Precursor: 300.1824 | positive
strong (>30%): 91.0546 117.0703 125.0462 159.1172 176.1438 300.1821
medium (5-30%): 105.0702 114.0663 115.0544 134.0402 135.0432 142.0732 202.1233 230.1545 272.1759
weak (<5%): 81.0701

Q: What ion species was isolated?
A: [M+H]+
Q: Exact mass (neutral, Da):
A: 299.1746
Q: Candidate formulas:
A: C16H21N5O (+1.7 ppm), C13H25N5OS (-9.6 ppm), C9H26N5O4P (+9.6 ppm); 17 CHNOPSFCl formulas within 10 ppm
Q: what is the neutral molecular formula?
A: C16H21N5O
Q: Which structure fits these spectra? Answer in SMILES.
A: C(Cc1nn[nH]n1)C(=O)N1CC(C)CCC1c1ccccc1
Q: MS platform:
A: Bruker timsTOF Pro 2
Q: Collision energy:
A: stepped 20/40/60 eV
Q: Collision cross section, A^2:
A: 172.2
